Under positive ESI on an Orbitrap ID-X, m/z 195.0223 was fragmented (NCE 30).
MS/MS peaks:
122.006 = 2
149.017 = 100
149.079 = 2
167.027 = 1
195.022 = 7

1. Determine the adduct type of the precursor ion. [M+H]+
2. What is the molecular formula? C8H6N2O2S
3. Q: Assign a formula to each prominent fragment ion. 149.017 C7H5N2S+
4. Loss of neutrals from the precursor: CH2O2 (formic acid (or H2O + CO)) to 149.017
5. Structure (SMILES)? Cc1csc2c(C(=O)O)ncnc12
